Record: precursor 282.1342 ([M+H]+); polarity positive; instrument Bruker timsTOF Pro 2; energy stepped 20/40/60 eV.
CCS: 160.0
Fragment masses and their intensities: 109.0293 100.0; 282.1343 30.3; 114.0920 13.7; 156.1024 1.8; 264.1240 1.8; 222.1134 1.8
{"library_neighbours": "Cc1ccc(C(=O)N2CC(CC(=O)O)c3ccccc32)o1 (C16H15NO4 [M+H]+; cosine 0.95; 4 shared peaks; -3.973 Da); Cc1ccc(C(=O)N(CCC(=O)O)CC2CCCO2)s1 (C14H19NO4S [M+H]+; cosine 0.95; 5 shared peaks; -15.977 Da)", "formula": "C14H19NO5", "rdbe": "6", "smiles": "Cc1occc1C(=O)N(CCC(=O)O)CC1CCCO1"}
